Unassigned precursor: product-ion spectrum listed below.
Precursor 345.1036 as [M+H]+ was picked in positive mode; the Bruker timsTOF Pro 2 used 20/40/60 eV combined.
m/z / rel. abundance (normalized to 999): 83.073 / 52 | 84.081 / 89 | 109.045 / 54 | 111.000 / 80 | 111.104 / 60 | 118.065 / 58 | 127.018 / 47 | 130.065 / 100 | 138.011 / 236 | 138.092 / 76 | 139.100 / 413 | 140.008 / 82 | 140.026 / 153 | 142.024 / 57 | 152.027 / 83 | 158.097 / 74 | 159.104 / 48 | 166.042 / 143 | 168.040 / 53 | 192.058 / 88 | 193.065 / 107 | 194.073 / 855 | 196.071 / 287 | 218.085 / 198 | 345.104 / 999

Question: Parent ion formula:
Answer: C15H22ClN2O3S+
Question: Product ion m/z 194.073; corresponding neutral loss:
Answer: C4H9NO3S
Question: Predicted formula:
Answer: C15H21ClN2O3S
Question: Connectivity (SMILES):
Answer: c1ccc(N2CCCC(NC(=O)C(C)S(C)(=O)=O)C2)c(Cl)c1
